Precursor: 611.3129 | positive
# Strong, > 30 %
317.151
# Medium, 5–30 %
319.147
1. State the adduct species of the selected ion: [2M+Na]+
2. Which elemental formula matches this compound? C12H26N2O4S
3. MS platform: Bruker timsTOF Pro 2
4. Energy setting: 20 eV
5. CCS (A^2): 237.2
